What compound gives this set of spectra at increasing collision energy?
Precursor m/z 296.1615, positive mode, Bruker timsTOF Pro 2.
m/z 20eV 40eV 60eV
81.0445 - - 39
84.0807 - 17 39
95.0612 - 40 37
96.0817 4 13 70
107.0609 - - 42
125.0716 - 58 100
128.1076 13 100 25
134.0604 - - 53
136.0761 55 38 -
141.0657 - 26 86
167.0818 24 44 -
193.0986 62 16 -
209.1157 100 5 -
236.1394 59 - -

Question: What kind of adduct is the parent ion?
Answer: [M+H]+
Question: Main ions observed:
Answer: 236.1394 C12H18N3O2+; 193.0986 C10H13N2O2+; 141.0657 C6H9N2O2+; 136.0761 C8H10NO+; 128.1076 C7H14NO+; 125.0716 C6H9N2O+; 107.0609 C6H7N2+; 96.0817 C6H10N+
Question: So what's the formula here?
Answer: C14H21N3O4
Question: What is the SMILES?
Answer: COC(=O)C(C)N(Cc1cc(=O)n(C)c(=O)n1C)C1CC1
